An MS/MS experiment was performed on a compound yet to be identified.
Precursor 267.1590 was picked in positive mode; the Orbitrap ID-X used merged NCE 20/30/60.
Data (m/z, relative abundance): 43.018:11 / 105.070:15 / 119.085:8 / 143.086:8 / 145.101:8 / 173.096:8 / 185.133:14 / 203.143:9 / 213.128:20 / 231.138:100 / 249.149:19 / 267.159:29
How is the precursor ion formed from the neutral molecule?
[M+H]+
What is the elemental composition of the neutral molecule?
C15H22O4
Structure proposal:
CC1=C2CC3C(CCC3(C)O)C(C)(O)CC2OC1=O
Structure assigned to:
Zedoalactone c
Anyone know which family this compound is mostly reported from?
Zingiberaceae
